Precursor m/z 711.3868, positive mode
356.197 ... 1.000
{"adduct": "[2M+H]+", "formula": "C20H25N3O3", "precursor_ion": "C40H51N6O6+", "fragments": "356.197 C20H26N3O3+", "instrument": "Bruker timsTOF Pro 2", "collision_energy": "20 eV", "ccs": "258.4"}
